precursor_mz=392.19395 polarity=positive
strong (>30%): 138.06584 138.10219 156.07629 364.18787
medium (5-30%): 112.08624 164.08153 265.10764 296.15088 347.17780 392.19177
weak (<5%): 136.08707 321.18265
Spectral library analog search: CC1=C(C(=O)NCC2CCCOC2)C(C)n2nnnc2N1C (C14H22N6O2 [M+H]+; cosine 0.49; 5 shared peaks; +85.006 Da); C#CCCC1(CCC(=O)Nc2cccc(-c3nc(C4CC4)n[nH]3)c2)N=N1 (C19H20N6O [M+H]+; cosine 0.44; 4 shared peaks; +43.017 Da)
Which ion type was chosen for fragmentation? [M+H]+
How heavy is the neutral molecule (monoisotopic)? 391.1869
Which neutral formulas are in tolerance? C19H21N9O (-0.6 ppm), C24H23F2N3 (+1.7 ppm), C16H27F2N5O2S (+3.4 ppm), C10H30ClN9O3S (-3.6 ppm), C17H26N7O2P (-4.8 ppm); 38 CHNOPSFCl formulas within 5 ppm
Neutral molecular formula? C19H21N9O
What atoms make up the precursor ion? C19H22N9O+
MS2 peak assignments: 296.15088 C16H18N5O+, 265.10764 C15H13N4O+
Tentative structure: C1CC1c1nc(-c2cccc(NC(=O)C3=C(C)N(C)c4nnnn4C3C)c2)n[nH]1
Instrument: Orbitrap ID-X
Which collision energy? NCE 15
